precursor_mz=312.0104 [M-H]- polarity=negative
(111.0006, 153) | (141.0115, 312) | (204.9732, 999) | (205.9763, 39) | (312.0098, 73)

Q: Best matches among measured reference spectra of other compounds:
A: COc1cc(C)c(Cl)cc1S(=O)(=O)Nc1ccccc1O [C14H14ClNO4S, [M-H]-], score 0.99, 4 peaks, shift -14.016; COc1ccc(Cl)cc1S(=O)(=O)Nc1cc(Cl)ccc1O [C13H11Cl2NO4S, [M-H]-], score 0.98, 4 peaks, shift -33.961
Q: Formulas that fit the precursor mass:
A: C13H12ClNO4S (+0.4 ppm), C8H13Cl2N5O2S (+3.1 ppm), C10H13ClFNO5S (-3.3 ppm), C14H7N3O4S (+6.2 ppm), C13H6F3NO5 (-6.8 ppm); 72 CHNOPSFCl formulas within 10 ppm
Q: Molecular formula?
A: C13H12ClNO4S
Q: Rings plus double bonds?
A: 8
Q: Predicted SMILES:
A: COc1ccc(Cl)cc1S(=O)(=O)Nc1ccccc1O
Q: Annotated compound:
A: 5-chloro-N-(2-hydroxyphenyl)-2-methoxybenzene-1-sulfonamide
Q: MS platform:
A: Bruker timsTOF Pro 2
Q: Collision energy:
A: 20 eV
Q: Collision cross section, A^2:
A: 162.0
